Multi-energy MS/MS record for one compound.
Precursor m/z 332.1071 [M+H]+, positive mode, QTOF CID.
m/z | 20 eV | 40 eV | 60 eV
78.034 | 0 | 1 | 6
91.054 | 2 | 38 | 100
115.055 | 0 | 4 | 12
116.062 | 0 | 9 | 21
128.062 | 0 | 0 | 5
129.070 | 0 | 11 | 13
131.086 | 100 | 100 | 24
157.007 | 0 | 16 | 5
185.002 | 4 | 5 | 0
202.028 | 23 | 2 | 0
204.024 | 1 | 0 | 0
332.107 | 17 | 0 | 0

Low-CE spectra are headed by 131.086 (C10H11+); high-CE spectra are headed by 91.054 (C7H7+).
{"formula": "C16H17N3O3S", "smiles": "c1cccc2c1CC(NC(=O)c1ccc(S(N)(=O)=O)cn1)CC2"}
